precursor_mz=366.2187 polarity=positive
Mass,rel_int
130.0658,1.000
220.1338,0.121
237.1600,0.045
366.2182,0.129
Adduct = [M+H]+
Neutral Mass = 365.2103
Formula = C22H27N3O2
Precursor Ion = C22H28N3O2+
Fragments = 237.1600 C13H21N2O2+, 220.1338 C13H18NO2+, 130.0658 C9H8N+
Smiles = O=C(CNC(=O)C12CC3CC(CC(C3)C1)C2)NCc1cc2ccccc2[nH]1
Instrument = Bruker timsTOF Pro 2
Collision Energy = 20 eV
Ccs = 189.8
